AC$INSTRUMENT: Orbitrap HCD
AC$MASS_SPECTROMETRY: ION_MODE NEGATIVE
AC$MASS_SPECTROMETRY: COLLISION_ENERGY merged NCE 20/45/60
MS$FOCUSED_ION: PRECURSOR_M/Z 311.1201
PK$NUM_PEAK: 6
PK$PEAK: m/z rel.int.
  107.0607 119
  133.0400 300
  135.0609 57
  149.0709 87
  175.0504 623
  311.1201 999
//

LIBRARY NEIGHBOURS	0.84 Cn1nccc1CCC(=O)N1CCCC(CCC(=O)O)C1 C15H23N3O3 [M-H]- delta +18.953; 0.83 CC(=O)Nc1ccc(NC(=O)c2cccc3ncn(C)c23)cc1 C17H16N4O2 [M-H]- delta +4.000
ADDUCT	[M-H]-
CANDIDATE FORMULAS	C18H17FN2O2 (-0.1 ppm), C21H16N2O (+3.6 ppm), C15H18F2N2O3 (-3.8 ppm), C13H17F5N2O (+4.1 ppm), C14H26Cl2O3 (+4.7 ppm); 21 CHNOPSFCl formulas within 5 ppm
FORMULA	C18H17FN2O2
PRECURSOR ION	C18H16FN2O2-
FRAGMENTS	175.0504 C9H7N2O2-, 149.0709 C8H9N2O-, 135.0609 C9H8F-, 133.0400 C7H5N2O-, 107.0607 C6H7N2-
SMILES	CC(=O)Nc1cccc(NC(=O)C2(c3ccc(F)cc3)CC2)c1
